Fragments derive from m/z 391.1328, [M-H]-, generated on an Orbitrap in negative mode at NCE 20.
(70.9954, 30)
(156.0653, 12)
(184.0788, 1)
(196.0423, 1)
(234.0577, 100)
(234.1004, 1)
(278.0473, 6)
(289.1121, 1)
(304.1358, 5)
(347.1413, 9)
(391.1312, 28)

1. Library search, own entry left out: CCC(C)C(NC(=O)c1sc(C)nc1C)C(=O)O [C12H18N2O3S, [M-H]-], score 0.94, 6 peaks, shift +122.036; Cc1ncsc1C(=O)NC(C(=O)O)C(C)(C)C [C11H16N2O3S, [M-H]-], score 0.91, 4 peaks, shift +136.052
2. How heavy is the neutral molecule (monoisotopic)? 392.1406
3. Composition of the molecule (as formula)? C19H24N2O5S
4. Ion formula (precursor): C19H23N2O5S-
5. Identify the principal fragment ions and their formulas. 347.1413 C18H23N2O3S-, 156.0653 C7H10NO3-
6. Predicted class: Organic acids and derivatives > Carboxylic acids and derivatives > Amino acids, peptides, and analogues
7. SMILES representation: COc1ccc(-c2nc(C)c(C(=O)NC(CC(C)C)C(=O)O)s2)cc1OC
8. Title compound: EiM08-12818
